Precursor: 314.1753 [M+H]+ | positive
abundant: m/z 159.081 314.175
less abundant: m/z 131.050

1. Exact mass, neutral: 313.1678
2. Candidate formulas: C19H23NO3 (+0.7 ppm), C14H24ClN5O (+3.5 ppm), C12H20FN7O2 (+5.7 ppm); 27 CHNOPSFCl formulas within 10 ppm
3. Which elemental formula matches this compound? C19H23NO3
4. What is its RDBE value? 9
5. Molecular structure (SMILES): O=C(O)C1CN(C(=O)c2ccc(C3CCC3)cc2)CC1C1CC1
6. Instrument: Bruker timsTOF Pro 2
7. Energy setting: 20 eV
8. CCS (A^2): 180.9
